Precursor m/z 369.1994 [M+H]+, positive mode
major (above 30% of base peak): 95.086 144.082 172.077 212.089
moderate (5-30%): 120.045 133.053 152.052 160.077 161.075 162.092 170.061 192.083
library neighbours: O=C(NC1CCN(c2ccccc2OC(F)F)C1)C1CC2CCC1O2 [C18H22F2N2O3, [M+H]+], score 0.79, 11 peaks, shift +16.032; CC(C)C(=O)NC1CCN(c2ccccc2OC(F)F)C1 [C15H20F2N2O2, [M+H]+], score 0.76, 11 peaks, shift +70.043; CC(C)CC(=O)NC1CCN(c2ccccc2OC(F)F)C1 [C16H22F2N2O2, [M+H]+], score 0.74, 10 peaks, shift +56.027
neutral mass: 368.1911
candidate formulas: C14H24N8O4 (+0.2 ppm), C19H26F2N2O3 (+2.6 ppm), C12H29FN8S2 (-5.3 ppm), C17H26ClFN6 (+8.1 ppm); 53 CHNOPSFCl formulas within 10 ppm
formula: C19H26F2N2O3
groups: amide; alcohol; aniline nitrogen; benzene ring; pyrrolidine
smiles: O=C(CC1(O)CCCCC1)NC1CCN(c2ccccc2OC(F)F)C1
instrument: Bruker timsTOF Pro 2
collision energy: 60 eV
ccs: 184.9
